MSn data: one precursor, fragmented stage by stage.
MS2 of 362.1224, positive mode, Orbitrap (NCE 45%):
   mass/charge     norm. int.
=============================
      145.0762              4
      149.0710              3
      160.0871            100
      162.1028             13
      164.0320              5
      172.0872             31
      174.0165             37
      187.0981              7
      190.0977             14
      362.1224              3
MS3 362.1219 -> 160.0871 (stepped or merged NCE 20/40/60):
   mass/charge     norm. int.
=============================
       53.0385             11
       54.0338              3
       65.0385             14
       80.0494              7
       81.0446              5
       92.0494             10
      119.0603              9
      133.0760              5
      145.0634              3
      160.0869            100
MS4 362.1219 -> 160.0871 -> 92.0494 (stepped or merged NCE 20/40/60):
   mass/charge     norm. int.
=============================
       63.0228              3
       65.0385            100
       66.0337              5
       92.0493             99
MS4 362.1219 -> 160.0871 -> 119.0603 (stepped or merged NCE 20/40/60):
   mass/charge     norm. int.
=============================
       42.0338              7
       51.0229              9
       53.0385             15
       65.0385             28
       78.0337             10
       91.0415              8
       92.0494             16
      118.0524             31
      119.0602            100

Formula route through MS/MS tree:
C17H15F3N5O+ -(C8H5F3N2O)-> C9H10N3+ -(C2H3N)-> C7H7N2+
Adduct	[M+H]+
Formula	C17H14F3N5O
Smiles	Cc1cc2ncc3c(n2n1)CCN(C(=O)c1ccc(C(F)(F)F)nc1)C3
